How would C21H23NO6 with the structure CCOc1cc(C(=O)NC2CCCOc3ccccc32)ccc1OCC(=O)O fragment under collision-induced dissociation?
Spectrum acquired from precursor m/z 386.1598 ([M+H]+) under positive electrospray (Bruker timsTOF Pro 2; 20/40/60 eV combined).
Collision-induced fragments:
77.039 = 3
91.055 = 34
95.049 = 6
107.049 = 14
119.086 = 12
123.044 = 3
132.057 = 7
147.081 = 100
151.076 = 7
223.061 = 3
240.088 = 37
386.161 = 3
